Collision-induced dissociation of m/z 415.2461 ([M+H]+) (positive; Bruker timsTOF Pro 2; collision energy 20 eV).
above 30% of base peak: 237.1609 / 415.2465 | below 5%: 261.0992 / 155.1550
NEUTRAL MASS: 414.2379
FORMULA: C21H30N6O3
RDBE: 10
GROUPS: amide, tertiary amine, pyridine, piperazine, imidazole
SMILES: Cn1c(=O)n(C)c2nc(NC(=O)CCC(=O)N3CCN(C4CCCC4)CC3)ccc21
